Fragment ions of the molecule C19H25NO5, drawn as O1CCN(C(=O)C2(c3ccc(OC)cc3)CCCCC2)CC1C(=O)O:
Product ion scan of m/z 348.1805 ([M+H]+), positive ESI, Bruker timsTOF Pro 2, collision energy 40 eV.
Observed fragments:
81.0696,"7"; 109.0649,"2"
121.0650,"100"; 147.0810,"3"
189.1276,"18"
